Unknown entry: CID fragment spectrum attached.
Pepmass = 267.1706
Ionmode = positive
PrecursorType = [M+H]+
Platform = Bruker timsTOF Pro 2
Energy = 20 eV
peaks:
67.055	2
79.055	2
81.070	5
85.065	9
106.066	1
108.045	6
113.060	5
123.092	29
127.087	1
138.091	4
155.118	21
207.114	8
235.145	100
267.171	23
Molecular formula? C14H22N2O3
Top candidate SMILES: COCCC1(c2noc(C3CCOCC3)n2)CCC1
